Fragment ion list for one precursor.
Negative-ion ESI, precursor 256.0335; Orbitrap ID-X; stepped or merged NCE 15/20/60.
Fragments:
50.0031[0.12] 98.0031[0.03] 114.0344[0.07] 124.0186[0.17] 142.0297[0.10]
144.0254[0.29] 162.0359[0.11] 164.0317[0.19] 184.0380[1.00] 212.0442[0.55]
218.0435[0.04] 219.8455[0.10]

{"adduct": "[M-H]-", "precursor_ion": "C10H5F3N3O2-", "fragments": "212.0442 C9H5F3N3-", "formula": "C10H6F3N3O2", "smiles": "FC(F)(F)c1c(C(=O)O)nnn1-c1ccccc1"}
